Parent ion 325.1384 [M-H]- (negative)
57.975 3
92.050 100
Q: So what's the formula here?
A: C19H22N2OS
Q: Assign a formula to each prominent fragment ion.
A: 92.050 C6H6N-, 57.975 CNS-
Q: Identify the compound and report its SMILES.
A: S=C(NCC1(c2ccccc2)CCOCC1)Nc1ccccc1
Q: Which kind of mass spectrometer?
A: Orbitrap ID-X
Q: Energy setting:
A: 60% (normalized)
